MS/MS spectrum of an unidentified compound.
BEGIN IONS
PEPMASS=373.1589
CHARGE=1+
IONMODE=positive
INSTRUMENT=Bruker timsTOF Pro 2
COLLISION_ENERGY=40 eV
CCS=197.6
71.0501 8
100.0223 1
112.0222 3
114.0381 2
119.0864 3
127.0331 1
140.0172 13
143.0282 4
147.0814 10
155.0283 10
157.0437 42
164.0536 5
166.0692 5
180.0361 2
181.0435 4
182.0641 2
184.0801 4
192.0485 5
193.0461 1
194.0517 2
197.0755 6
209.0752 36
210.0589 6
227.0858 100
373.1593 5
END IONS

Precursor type [M+H]+; M(neutral) = 373.1589 - 1.0073 = 372.1516 Da.
10 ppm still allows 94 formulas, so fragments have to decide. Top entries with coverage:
C17H25FN2O4S -0.8 ppm, 97%
C11H26FN6O3PS +2.0 ppm, 74%
C20H24N2O3S +2.3 ppm, 97%
C19H26ClFO4 +3.4 ppm, 74%
C10H22F2N8O3S +3.4 ppm, 75%
Tie-break: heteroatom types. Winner C20H24N2O3S (+2.3 ppm, RDBE 10); runner-up C17H25FN2O4S needs more element kinds.
MS2 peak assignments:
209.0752 C10H13N2OS+, loss of C10H12O2
197.0755 C9H13N2OS+, loss of C11H12O2
157.0437 C6H9N2OS+, loss of C14H16O2
155.0283 C6H7N2OS+, loss of C14H18O2
147.0814 C10H11O+, loss of C10H14N2O2S
140.0172 C6H6NOS+, loss of C14H19NO2
71.0501 C4H7O+, loss of C16H18N2O2S
Structure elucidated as Cc1cccc2c1OCCC2NC(=O)c1sc(C2CCCOC2)nc1C; its formula is C20H24N2O3S.
